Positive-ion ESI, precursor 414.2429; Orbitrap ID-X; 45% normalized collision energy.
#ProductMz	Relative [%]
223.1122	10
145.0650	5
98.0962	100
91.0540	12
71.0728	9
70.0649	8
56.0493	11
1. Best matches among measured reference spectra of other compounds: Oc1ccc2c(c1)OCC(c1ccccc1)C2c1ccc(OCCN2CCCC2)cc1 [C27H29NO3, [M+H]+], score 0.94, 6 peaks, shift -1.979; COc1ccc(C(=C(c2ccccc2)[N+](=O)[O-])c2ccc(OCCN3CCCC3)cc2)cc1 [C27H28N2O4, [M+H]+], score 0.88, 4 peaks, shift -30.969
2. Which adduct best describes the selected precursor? [M+H]+
3. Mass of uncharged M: 413.2355
4. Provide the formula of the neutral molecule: C28H31NO2
5. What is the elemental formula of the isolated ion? C28H32NO2+
6. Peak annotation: 98.0962 C6H12N+, 91.0540 C7H7+, 56.0493 C3H6N+
7. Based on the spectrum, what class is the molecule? Benzenoids > Naphthalenes > Phenylnaphthalenes
8. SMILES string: Oc1ccc2c(c1)CCC(c1ccccc1)C2c1ccc(OCCN2CCCC2)cc1
9. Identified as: Lasofoxifene
